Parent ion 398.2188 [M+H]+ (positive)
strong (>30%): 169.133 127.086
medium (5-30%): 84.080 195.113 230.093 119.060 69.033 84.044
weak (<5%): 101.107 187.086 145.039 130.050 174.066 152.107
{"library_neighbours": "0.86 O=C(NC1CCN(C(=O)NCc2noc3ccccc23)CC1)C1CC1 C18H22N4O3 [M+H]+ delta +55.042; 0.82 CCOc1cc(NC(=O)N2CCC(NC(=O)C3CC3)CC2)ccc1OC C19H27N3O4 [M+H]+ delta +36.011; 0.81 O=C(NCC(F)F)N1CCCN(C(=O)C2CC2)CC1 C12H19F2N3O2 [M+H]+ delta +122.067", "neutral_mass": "397.2114", "formula": "C21H27N5O3", "diagnostic_ions": "84.080 = tetrahydropyridinium (piperidine type)", "smiles": "CC(CNC(=O)N1CCC(NC(=O)C2CC2)CC1)c1nc(-c2ccccc2)no1", "instrument": "Orbitrap ID-X", "collision_energy": "NCE 30%"}
